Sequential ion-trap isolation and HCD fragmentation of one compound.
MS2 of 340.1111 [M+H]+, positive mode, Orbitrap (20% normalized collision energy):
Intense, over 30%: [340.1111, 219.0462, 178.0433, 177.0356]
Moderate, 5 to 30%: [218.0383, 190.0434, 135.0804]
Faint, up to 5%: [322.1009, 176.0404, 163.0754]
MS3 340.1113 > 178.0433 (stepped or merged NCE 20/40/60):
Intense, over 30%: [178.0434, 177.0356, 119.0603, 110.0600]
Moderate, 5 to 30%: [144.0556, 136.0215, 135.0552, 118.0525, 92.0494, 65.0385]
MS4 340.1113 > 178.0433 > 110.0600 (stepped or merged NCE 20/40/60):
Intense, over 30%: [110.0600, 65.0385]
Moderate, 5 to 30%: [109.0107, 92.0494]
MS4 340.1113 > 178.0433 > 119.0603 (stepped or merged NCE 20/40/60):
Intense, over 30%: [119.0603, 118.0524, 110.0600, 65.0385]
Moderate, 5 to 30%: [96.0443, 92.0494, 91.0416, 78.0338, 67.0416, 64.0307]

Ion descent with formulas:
C18H18N3O2S+ -(C10H10O2)-> C8H8N3S+ -(CHNS)-> C7H7N2+
Q: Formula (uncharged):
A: C18H17N3O2S
Q: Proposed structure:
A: Cc1ccc(OCC(=O)Nc2ncc(-c3ccccn3)s2)c(C)c1
